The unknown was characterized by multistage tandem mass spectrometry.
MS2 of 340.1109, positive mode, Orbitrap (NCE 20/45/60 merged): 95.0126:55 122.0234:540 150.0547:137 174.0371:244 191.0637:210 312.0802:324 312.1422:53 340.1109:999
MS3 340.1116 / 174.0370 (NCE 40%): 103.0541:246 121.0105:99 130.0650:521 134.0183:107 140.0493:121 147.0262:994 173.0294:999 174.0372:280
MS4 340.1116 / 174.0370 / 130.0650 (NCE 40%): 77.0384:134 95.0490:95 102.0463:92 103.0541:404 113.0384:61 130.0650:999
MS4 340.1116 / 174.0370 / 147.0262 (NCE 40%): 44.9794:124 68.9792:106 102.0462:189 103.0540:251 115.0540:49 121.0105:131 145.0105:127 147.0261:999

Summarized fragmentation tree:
C18H18N3O2S+, minus C8H10N2O2 gives C10H8NS+, minus CS gives C9H8N+
C18H18N3O2S+, minus C8H10N2O2 gives C10H8NS+, minus CHN gives C9H7S+
adduct	[M+H]+
formula	C18H17N3O2S
smiles	c1(-c2cncc(CNC(=O)c3ccc(OCC)nc3)c2)cccs1
